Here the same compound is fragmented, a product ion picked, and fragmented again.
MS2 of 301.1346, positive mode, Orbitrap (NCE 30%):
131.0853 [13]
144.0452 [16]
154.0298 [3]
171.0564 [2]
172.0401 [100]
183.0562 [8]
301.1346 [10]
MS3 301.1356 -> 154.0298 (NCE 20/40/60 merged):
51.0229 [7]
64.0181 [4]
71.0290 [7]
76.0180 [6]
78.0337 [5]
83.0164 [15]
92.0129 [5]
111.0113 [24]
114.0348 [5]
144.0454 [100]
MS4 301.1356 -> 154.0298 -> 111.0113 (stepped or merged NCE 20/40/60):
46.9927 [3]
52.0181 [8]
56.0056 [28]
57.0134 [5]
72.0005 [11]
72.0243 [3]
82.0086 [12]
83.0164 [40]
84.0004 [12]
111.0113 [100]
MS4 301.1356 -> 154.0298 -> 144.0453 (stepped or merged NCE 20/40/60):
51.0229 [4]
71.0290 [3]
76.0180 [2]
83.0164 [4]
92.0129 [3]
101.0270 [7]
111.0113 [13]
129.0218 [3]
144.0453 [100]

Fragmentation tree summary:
C17H18FN2O2+ -(C10H13N)-> C7H5FNO2+ -(C2H3O)-> C5H2FNO+
adduct	[M+H]+
formula	C17H17FN2O2
smiles	COc1cnc(C(=O)N2CCC(c3ccccc3)C2)c(F)c1
